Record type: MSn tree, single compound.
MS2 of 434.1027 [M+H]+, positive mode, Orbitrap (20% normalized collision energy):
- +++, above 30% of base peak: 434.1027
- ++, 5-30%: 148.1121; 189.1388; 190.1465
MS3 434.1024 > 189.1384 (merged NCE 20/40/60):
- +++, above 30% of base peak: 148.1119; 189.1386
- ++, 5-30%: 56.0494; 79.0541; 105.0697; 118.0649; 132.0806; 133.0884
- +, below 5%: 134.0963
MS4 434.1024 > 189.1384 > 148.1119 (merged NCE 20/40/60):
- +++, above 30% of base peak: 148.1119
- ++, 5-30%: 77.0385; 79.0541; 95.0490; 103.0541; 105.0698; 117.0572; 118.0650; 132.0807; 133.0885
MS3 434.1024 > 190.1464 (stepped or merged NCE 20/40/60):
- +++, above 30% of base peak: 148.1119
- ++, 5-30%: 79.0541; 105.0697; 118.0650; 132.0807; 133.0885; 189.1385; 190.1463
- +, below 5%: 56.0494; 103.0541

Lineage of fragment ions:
C20H24N3O2S3+ -(C8H7NO2S3)-> C12H17N2+ -(C2H3N)-> C10H14N+
C20H24N3O2S3+ -(C8H6NO2S3)-> C12H18N2+
Give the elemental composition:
C20H23N3O2S3
Structure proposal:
N1(c2cccc(C)c2C)CCN(S(=O)(=O)c2cc(-c3nc(C)cs3)cs2)CC1
What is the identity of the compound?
1-(2,3-DIMETHYLPHENYL)-4-{[4-(4-METHYL-1,3-THIAZOL-2-YL)THIOPHEN-2-YL]SULFONYL}PIPERAZINE
